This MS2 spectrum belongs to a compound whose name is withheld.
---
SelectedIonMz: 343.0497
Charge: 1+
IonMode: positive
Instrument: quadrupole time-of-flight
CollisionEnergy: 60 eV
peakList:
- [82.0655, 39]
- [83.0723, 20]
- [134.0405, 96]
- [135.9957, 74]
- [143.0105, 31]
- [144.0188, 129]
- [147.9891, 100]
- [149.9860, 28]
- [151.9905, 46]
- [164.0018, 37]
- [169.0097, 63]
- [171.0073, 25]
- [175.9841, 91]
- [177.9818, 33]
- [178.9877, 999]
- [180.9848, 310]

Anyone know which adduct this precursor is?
[M+H]+
Elemental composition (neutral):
C12H14ClF3N2O2S
Please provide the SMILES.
c1(S(=O)(=O)N2CCC(N)CC2)ccc(Cl)cc1C(F)(F)F
